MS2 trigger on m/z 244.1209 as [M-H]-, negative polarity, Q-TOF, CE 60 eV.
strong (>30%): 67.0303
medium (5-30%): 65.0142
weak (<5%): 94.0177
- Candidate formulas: C12H15N5O (+2.1 ppm), C6H17F2N5O3 (-7.2 ppm), C7H15F4N5 (+7.4 ppm); 8 CHNOPSFCl formulas within 10 ppm
- Molecular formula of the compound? C12H15N5O
- Peak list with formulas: 67.0303 C3H3N2-, 65.0142 C3HN2-
- Substructures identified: amide; piperidine; pyrazole
- Candidate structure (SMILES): O=C(c1ccn[nH]1)N1CCCC(n2cccn2)C1
